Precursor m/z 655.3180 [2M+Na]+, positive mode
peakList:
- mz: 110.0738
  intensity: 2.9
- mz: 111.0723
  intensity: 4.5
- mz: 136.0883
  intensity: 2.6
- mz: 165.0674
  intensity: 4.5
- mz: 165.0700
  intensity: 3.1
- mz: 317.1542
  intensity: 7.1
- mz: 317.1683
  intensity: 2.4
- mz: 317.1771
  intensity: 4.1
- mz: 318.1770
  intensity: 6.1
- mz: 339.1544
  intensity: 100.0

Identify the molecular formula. C15H20N6O2
Main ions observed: 339.1544 C15H20N6NaO2+
Calc. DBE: 9
2D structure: CCCn1nc(C(=O)NC(C)c2nnc3n2CCC3)ccc1=O
Which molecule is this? 6-oxo-1-propyl-N-(1-{5H,6H,7H-pyrrolo[2,1-c][1,2,4]triazol-3-yl}ethyl)-1,6-dihydropyridazine-3-carboxamide
MS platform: Bruker timsTOF Pro 2
Which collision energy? 60 eV
Collision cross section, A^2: 257.3
